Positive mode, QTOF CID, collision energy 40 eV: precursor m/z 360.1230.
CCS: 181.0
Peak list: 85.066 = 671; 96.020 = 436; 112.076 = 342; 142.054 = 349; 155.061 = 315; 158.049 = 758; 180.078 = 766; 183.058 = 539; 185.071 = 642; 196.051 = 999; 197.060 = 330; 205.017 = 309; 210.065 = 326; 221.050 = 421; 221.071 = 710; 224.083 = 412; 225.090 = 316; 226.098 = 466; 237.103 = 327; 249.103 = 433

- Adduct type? [M+H]+
- For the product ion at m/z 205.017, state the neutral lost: C7H13N3O
- So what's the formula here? C17H18ClN5O2
- DBE: 11
- Proposed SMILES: CCN(C(=O)c1cn(CC2(C)COC2)nn1)c1ccc(C#N)c(Cl)c1
